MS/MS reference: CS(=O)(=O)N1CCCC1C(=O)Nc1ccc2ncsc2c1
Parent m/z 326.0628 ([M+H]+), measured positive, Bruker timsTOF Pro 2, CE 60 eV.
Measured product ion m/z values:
-----
[177.0123,100] [C8H5N2OS+]
[163.0368,4]
[151.0331,23] [C7H7N2S+]
[150.0255,30] [C7H6N2S+]
[150.0016,6]
[149.0179,12] [C7H5N2S+]
[135.0141,4] [C7H5NS+]
[134.0067,7] [C7H4NS+]
[123.0145,13]
[122.0070,4]
[90.0346,3]
[70.0664,5] [C4H8N+]
-----
CCS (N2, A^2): 177.0
